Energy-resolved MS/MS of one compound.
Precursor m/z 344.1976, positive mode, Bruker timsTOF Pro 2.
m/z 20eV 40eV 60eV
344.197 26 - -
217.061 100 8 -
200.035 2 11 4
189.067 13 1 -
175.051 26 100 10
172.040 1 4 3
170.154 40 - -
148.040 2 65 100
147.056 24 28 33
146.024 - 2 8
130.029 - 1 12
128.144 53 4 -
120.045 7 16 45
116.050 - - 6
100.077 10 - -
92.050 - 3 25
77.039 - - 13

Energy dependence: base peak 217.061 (C11H9N2O3+) at low CE -> 148.040 (C8H6NO2+) at high CE.
Q: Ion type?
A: [M+H]+
Q: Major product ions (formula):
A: 217.061 C11H9N2O3+; 200.035 C11H6NO3+; 189.067 C10H9N2O2+; 175.051 C9H7N2O2+; 170.154 C10H20NO+; 148.040 C8H6NO2+; 147.056 C8H7N2O+; 130.029 C8H4NO+
Q: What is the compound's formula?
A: C19H25N3O3
Q: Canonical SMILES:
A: CCC(CC)N(C(=O)CC1NC(=O)c2ccccc2NC1=O)C1CC1
Q: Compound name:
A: N-cyclopropyl-2-[(3S)-2,5-dioxo-2,3,4,5-tetrahydro-1H-1,4-benzodiazepin-3-yl]-N-(pentan-3-yl)acetamide
